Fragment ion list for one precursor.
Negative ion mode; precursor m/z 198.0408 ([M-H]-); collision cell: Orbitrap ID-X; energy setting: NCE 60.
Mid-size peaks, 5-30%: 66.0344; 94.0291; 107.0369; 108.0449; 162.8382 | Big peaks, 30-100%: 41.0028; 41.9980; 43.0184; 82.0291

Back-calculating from [M-H]-, 198.0408 + 1.0073 yields a neutral mass of 199.0481 Da.
The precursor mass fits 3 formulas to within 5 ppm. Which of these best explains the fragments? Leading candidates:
C8H9NO5 0.0 ppm, 84%
C6H11F2NO2S +1.1 ppm, 79%
C9H13NS2 -4.3 ppm, 4%
Record: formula C8H9NO5; mass accuracy 0.0 ppm; RDBE 5; chosen by fragment support.
Candidate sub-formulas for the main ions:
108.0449 C6H6NO-, loss of C2H2O4
82.0291 C4H4NO-, loss of C4H4O4
66.0344 C4H4N-, loss of C4H4O5
43.0184 C2H3O-, loss of C6H5NO4
41.9980 CNO-, loss of C7H8O4; cyanate
41.0028 C2HO-, loss of C6H7NO4
State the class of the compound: Carboxylic acids and derivatives / Amino acids, peptides, and analogues
Answer: Clavulanic acid; C8H9NO5; O=C(O)C1C(=CCO)OC2CC(=O)N21
